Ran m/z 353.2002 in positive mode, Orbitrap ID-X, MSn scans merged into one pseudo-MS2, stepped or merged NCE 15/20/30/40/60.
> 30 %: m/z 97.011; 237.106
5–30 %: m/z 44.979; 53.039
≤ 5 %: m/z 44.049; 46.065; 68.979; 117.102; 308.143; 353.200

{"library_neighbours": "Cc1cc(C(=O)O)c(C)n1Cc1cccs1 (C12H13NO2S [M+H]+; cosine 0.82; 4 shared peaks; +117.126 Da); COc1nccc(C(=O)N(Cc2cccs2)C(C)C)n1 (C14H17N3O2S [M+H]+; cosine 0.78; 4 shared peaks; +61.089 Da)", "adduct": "[M+H]+", "candidate_formulas": "C17H28N4O2S (-1.1 ppm), C15H22F2N8 (-1.8 ppm), C18H34Cl2O2 (-1.9 ppm), C17H25F5N2 (-2.5 ppm); 16 CHNOPSFCl formulas within 5 ppm", "formula": "C17H28N4O2S", "fragments": "237.106 C12H17N2OS+; 97.011 C5H5S+; 53.039 C4H5+", "rdbe": "6", "smiles": "CC(NC(=O)NCC1CCN(Cc2cccs2)CC1)C(=O)N(C)C", "name": "N,N-dimethyl-2-{[({1-[(thiophen-2-yl)methyl]piperidin-4-yl}methyl)carbamoyl]amino}propanamide"}
